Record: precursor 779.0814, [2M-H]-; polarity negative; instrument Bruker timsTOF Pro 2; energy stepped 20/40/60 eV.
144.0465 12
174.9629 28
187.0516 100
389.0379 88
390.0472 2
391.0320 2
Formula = C18H15ClN2O4S
Fragments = 187.0516 C10H7N2O2-; 174.9629 C6H4ClO2S-; 144.0465 C9H6NO-
Name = N-[2-(4-chlorobenzenesulfonyl)ethyl]-1-oxo-1,2-dihydroisoquinoline-3-carboxamide
Smiles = O=C(NCCS(=O)(=O)c1ccc(Cl)cc1)c1cc2ccccc2c(=O)[nH]1
